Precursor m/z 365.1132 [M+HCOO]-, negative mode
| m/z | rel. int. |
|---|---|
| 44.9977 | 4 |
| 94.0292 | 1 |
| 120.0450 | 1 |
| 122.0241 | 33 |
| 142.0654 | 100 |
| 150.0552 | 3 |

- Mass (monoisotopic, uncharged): 320.1161
- Formula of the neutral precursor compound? C19H16N2O3
- Formula, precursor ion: C20H17N2O5-
- Propose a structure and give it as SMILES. O=C(Nc1ccc2c(c1)OCCO2)Nc1cccc2ccccc12
- Instrument: Orbitrap ID-X
- Which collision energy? NCE 60
